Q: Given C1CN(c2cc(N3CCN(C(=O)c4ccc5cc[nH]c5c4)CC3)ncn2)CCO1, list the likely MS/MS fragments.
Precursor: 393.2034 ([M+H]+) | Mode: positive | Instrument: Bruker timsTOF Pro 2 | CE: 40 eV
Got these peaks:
[116.0501, 10]; [144.0454, 100]; [207.1249, 2]; [213.1032, 3]; [250.1671, 8]
CCS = 202.8
